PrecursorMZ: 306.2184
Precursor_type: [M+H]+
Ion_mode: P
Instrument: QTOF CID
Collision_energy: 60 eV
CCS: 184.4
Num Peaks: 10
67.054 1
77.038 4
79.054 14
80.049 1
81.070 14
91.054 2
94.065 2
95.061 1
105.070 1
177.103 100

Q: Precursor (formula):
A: C17H28N3O2+
Q: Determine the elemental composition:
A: C17H27N3O2
Q: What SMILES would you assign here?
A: COC1CCC(NC(=O)c2cc(C3CCCCC3)n[nH]2)CC1
